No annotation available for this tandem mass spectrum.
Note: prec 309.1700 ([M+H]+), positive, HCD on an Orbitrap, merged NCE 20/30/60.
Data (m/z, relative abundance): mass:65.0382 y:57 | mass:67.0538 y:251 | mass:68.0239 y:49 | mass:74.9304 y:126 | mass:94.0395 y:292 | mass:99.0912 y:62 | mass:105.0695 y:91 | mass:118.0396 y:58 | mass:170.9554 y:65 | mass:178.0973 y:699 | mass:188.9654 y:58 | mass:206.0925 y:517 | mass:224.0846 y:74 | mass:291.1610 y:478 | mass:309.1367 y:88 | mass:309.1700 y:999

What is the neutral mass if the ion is [M+H]+? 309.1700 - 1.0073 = 308.1627 Da.
5 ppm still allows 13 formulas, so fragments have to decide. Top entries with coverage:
C8H18F2N10O -1.9 ppm, 52%
C18H20N4O -3.2 ppm, 71%
C10H22ClFN8 -4.1 ppm, 39%
Record: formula C18H20N4O; mass accuracy -3.2 ppm; RDBE 11; chosen by fragment support.
Main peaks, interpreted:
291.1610 C18H19N4+, loss of water (H2O)
118.0396 C6H4N3+, loss of C12H17NO
105.0695 C8H9+, loss of C10H12N4O
Solution: N-(3,5-DIMETHYLPHENYL)-7-(PROPAN-2-YL)PYRAZOLO[1,5-A]PYRIMIDINE-5-CARBOXAMIDE (C18H20N4O), SMILES Cc1cc(C)cc(NC(=O)c2cc(C(C)C)n3nccc3n2)c1.
